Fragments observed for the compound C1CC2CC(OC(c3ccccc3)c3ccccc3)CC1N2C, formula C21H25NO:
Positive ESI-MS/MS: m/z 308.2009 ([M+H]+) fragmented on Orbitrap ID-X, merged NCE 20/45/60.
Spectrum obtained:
{"m_z": [86.060,98.096,140.107,142.123,152.062,165.070,166.078,167.086,308.201],
 "rel_int": [0.03,0.05,0.05,0.09,0.10,0.12,0.04,1.00,0.63],
 "ann": ["","C6H12N+","C8H14NO+","C8H16NO+","","C13H9+","C13H10+","C13H11+","C21H26NO+"]}
